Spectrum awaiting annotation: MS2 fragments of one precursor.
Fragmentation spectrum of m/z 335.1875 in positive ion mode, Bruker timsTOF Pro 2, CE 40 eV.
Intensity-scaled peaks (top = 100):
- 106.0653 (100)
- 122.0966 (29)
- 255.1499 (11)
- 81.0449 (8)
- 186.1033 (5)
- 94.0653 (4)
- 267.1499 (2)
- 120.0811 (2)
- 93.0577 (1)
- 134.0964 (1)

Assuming [M+H]+, subtracting the adduct gives 335.1875 - 1.0073 = 334.1802 Da for the neutral.
There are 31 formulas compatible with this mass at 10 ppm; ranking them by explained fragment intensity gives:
C20H22N4O +2.6 ppm, 100%
C10H20F2N10O +3.8 ppm, 100%
C17H23FN4O2 -0.8 ppm, 99%
C17H26N4OS -7.5 ppm, 99%
C15H22F4N4 +6.5 ppm, 97%
Tied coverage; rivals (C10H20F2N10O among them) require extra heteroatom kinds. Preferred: C20H22N4O, +2.6 ppm, RDBE 12.
Given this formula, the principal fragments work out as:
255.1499 C16H19N2O+, loss of C4H4N2
186.1033 C11H12N3+, loss of C9H11NO
122.0966 C8H12N+, loss of C12H11N3O
106.0653 C7H8N+, loss of C13H15N3O
94.0653 C6H8N+, loss of C14H15N3O
81.0449 C4H5N2+, loss of C16H18N2O
The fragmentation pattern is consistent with CCN(C(=O)Cc1ccc(NCc2ncc[nH]2)cc1)c1ccccc1, formula C20H22N4O.
